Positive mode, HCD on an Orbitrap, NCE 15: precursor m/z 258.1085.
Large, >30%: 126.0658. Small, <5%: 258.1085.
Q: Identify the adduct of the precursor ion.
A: [M+H]+
Q: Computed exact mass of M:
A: 257.1012
Q: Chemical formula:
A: C10H15N3O5
Q: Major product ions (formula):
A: 126.0658 C5H8N3O+
Q: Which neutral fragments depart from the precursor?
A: C5H8O4 (an anhydropentose) to 126.0658
Q: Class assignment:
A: Nucleosides, nucleotides, and analogues > Pyrimidine nucleosides
Q: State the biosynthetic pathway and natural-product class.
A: Carbohydrates / Nucleosides
Q: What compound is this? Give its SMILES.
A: Cn1c(=N)ccn(C2OC(CO)C(O)C2O)c1=O
Q: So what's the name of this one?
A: 3-Methylcytidine
Q: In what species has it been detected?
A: Geodia barretti
